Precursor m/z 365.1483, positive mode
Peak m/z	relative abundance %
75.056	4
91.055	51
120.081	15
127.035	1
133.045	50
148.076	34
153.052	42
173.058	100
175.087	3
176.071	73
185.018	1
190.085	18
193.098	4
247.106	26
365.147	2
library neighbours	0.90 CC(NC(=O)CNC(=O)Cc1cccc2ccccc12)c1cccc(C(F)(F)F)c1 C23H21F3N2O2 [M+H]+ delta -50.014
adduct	[M+H]+
neutral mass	364.1399
candidate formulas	C16H29ClN2OS2 (+0.1 ppm), C14H25FN4O2S2 (+2.0 ppm), C19H19F3N2O2 (+3.2 ppm), C12H22FN6O4P (-3.8 ppm), C12H24F3N2O5P (+9.7 ppm); 98 CHNOPSFCl formulas within 10 ppm
formula	C19H19F3N2O2
precursor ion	C19H20F3N2O2+
smiles	CC(NC(=O)CNC(=O)Cc1ccccc1)c1cccc(C(F)(F)F)c1
name	2-(2-phenylacetamido)-N-{1-[3-(trifluoromethyl)phenyl]ethyl}acetamide
instrument	Bruker timsTOF Pro 2
collision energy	stepped 20/40/60 eV
ccs	186.8
